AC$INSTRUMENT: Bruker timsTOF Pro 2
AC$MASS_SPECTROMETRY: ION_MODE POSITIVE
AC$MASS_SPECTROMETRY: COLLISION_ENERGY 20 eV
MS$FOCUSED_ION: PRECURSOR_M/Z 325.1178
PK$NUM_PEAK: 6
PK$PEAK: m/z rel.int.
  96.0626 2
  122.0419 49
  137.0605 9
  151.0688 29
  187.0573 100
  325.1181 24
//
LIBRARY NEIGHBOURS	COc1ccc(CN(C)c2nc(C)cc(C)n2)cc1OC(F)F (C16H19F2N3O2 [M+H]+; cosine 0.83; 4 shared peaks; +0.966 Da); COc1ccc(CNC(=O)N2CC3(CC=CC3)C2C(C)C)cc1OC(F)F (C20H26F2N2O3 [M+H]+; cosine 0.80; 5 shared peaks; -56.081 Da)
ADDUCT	[M+H]+
CANDIDATE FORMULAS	C13H16F4N2O3 (+2.5 ppm), C12H21ClF4O3 (-3.1 ppm), C10H17FN4O7 (+7.4 ppm); 62 CHNOPSFCl formulas within 10 ppm
FORMULA	C13H16F4N2O3
GROUPS	methoxy; urea; benzene ring
SMILES	COc1cc(CNC(=O)N(C)CC(F)F)ccc1OC(F)F
